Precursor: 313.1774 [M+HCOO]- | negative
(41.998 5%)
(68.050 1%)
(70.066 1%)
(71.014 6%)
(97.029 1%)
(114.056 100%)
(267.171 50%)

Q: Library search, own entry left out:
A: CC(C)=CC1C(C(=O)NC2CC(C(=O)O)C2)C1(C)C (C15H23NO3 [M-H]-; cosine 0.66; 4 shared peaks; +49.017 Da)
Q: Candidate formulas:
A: C7H24N8OS (-0.7 ppm), C14H24N2O3 (+1.9 ppm), C11H25FN2O4 (-2.4 ppm), C12H26F2N2S (+2.7 ppm)
Q: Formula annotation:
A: C14H24N2O3
Q: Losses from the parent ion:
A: CH2O2 (formic acid from the adduct) to 267.171
Q: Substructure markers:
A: 41.998 = cyanate
Q: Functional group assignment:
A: carboxylic acid, urea
Q: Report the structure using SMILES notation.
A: CC(NC(=O)NC1CC(C(=O)O)C1)C1CCCCC1
Q: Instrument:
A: Orbitrap ID-X, MSn scans merged into one pseudo-MS2
Q: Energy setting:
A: merged NCE 15/20/40/60
